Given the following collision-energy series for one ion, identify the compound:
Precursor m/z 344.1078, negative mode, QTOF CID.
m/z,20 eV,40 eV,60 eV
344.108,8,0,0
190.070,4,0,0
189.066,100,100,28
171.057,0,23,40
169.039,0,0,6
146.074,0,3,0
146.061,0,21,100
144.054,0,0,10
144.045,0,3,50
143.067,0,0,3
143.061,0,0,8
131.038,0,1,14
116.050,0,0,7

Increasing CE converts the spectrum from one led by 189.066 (C10H9N2O2-) to one led by 146.061 (C9H8NO-).
- State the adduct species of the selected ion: [M-H]-
- Key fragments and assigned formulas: 189.066 C10H9N2O2-, 171.057 C10H7N2O-, 146.061 C9H8NO-, 131.038 C8H5NO-
- What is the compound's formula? C17H19N3O3S
- Which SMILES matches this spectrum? N(C(=O)C(C)c1cccs1)C1CCCc2[nH]c(=O)c(C(N)=O)cc21
- Name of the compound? 2-oxo-5-[2-(thiophen-2-yl)propanamido]-1,2,5,6,7,8-hexahydroquinoline-3-carboxamide
